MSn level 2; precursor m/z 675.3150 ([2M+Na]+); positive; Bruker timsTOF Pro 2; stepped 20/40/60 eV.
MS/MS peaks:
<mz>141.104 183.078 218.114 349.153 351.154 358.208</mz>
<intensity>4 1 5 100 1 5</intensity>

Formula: C19H22N2O3
Smiles: O=C(CC1CNCCO1)NCc1ccccc1Oc1ccccc1
